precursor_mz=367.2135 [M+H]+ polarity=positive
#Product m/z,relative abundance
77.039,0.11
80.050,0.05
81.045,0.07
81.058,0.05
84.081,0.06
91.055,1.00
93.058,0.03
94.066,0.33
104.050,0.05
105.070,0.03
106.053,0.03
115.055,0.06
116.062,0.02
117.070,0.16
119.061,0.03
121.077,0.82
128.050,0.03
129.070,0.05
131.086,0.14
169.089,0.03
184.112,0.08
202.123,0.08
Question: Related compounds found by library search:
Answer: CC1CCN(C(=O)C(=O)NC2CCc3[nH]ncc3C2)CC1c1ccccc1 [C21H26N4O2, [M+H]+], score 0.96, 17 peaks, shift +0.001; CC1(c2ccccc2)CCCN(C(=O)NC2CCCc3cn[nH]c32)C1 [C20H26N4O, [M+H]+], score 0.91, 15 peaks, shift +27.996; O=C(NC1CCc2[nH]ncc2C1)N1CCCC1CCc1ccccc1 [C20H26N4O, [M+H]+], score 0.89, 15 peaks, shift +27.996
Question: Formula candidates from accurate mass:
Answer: C21H26N4O2 (+1.8 ppm), C13H27F5N4O2 (+2.2 ppm), C13H27FN6O5 (+9.6 ppm); 42 CHNOPSFCl formulas within 10 ppm
Question: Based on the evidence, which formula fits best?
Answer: C21H26N4O2
Question: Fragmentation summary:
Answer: 131.086 C10H11+; 121.077 C7H9N2+; 117.070 C9H9+; 94.066 C6H8N+; 91.055 C7H7+
Question: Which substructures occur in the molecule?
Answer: amide, benzene ring, piperidine, pyrazole
Question: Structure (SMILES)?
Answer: CC1CCN(C(=O)C(=O)NC2CCc3cn[nH]c3C2)CC1c1ccccc1
Question: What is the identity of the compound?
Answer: 2-(4-methyl-3-phenylpiperidin-1-yl)-2-oxo-N-(4,5,6,7-tetrahydro-1H-indazol-6-yl)acetamide
Question: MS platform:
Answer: Bruker timsTOF Pro 2
Question: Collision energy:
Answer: 60 eV
Question: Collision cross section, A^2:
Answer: 184.2
